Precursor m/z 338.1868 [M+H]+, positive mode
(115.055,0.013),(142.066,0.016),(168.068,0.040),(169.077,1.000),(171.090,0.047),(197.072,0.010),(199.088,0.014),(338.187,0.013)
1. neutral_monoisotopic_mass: 337.1790
2. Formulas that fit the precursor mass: C20H23N3O2 (+1.5 ppm), C12H24F5N3O2 (+1.9 ppm), C17H27N3O2S (-8.5 ppm), C15H21F2N7 (-9.3 ppm); 30 CHNOPSFCl formulas within 10 ppm
3. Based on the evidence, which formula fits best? C20H23N3O2
4. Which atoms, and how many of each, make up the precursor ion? C20H24N3O2+
5. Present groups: amide; benzene ring; pyrrolidine
6. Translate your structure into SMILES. O=C(c1nc2ccccc2nc1C1CC1)N1CCC(C2CCOC2)C1
7. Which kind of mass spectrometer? Bruker timsTOF Pro 2
8. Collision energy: 40 eV
9. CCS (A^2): 178.2
